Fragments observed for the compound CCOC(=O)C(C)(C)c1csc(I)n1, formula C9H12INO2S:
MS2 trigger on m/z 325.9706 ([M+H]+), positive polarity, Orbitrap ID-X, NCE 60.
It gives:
58.995=4
65.038=19
66.046=13
99.026=13
125.029=6
223.902=13
241.913=8
251.934=100
